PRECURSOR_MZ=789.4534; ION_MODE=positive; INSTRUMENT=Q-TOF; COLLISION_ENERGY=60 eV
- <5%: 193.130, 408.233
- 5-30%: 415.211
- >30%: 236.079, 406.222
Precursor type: [2M+Na]+. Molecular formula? C21H29N5O2. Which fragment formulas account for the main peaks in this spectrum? 406.222 C21H29N5NaO2+; 236.079 C12H11N3NaO+. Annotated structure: Cc1ccn(-c2ccccc2CNC(=O)N2CCN(C3CCOCC3)CC2)n1.
